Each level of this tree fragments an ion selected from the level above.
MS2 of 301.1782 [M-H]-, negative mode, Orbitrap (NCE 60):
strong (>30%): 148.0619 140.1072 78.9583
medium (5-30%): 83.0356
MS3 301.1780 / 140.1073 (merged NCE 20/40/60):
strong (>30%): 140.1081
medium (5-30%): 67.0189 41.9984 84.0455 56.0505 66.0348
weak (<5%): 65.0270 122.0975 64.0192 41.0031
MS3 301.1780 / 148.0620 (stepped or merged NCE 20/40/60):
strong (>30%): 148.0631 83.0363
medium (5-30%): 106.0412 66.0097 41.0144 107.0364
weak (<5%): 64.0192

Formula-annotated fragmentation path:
C15H21N6O-, minus C7H7N5 gives C8H14NO-
C15H21N6O-, minus C9H15NO gives C6H6N5-
{"formula": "C15H22N6O", "smiles": "Cc1cc(N2CCC(C(=O)NC(C)(C)C)C2)n2ncnc2n1", "name": "N-tert-butyl-1-{5-methyl-[1,2,4]triazolo[1,5-a]pyrimidin-7-yl}pyrrolidine-3-carboxamide"}
